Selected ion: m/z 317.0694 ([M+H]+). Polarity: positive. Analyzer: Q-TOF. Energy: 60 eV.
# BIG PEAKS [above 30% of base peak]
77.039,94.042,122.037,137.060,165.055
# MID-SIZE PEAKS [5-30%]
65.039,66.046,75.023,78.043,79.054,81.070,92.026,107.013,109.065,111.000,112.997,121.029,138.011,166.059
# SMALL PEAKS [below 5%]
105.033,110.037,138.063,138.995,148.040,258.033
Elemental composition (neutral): C16H13ClN2O3. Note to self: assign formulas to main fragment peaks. 137.060 C8H9O2+, 121.029 C7H5O2+, 109.065 C7H9O+, 79.054 C6H7+, 77.039 C6H5+. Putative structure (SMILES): COc1ccc(-c2nnc(-c3ccc(Cl)cc3)o2)cc1OC.
